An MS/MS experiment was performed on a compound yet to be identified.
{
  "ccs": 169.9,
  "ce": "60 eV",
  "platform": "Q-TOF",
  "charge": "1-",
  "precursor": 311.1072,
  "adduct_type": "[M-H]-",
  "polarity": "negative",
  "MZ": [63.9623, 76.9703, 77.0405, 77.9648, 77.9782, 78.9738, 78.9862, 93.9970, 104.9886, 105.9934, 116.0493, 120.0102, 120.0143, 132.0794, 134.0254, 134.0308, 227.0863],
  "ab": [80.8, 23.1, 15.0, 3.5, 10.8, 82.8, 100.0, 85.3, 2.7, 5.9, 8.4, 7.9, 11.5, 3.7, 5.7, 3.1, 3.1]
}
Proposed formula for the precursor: C14H19N2O4S-
Note: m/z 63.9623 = O2S-
So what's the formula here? C14H20N2O4S
Index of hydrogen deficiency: 6
Connectivity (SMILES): CC1CN(Cc2ccccc2C(=O)O)CCN1S(C)(=O)=O
